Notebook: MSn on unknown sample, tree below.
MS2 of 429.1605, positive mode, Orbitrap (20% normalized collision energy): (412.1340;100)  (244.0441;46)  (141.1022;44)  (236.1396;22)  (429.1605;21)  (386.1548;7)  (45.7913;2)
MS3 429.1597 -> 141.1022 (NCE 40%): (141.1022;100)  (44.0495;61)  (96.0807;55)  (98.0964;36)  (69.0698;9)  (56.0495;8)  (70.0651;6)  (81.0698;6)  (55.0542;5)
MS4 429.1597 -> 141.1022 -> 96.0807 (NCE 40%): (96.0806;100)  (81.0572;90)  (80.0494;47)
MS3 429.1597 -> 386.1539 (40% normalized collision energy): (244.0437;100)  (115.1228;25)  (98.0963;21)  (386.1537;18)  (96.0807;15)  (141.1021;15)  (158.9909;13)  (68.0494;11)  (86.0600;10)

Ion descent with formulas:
C18H26FN4O5S+ -(C11H13FN2O4S)-> C7H13N2O+ -(CH3NO)-> C6H10N+
C18H26FN4O5S+ -(CHNO)-> C17H25FN3O4S+
1. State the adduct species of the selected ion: [M+H]+
2. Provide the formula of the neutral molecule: C18H25FN4O5S
3. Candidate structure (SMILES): NC(=O)N1CCCC(CNC(=O)C2CC(O)CN2S(=O)(=O)c2ccc(F)cc2)C1
